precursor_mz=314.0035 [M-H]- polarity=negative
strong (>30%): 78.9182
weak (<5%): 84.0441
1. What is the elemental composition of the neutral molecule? C12H14BrNO4
2. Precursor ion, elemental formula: C12H13BrNO4-
3. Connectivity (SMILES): COc1cc(Br)ccc1C(=O)NCCCC(=O)O
4. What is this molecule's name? 4-[(4-bromo-2-methoxyphenyl)formamido]butanoic acid
5. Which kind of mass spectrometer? Bruker timsTOF Pro 2
6. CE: 60 eV
7. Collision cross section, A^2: 163.6
